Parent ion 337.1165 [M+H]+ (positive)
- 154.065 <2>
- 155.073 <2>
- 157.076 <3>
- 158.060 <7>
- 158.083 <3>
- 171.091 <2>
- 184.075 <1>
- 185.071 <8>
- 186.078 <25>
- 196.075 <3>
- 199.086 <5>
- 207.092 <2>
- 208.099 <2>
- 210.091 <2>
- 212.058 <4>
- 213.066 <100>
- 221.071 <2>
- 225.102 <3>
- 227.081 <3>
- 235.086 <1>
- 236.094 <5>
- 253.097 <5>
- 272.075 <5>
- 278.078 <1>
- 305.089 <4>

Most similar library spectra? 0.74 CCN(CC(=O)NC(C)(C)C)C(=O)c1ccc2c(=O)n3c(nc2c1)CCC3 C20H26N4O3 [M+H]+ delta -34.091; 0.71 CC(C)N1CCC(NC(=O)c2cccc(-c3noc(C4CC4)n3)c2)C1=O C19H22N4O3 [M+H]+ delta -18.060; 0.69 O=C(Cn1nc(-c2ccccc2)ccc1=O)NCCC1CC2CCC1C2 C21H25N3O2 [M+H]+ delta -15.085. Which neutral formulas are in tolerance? C12H21FN4O2S2 (+0.7 ppm), C17H15F3N2O2 (+2.0 ppm), C10H22ClFN2O7 (-2.2 ppm), C16H20ClF3O2 (-3.5 ppm), C15H26ClO2PS (+3.7 ppm); 43 CHNOPSFCl formulas within 5 ppm. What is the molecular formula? C17H15F3N2O2. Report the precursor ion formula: C17H16F3N2O2+. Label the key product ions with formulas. 272.075 C15H10F2N2O+, 213.066 C12H9N2O2+, 186.078 C11H10N2O+, 185.071 C11H9N2O+, 158.060 C10H8NO+. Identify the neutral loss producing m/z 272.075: C2H6FO. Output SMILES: c1(-c2ccc(OC)c(NC(=O)C3(C(F)(F)F)CC3)c2)cccnc1. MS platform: Orbitrap ID-X. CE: NCE 60.
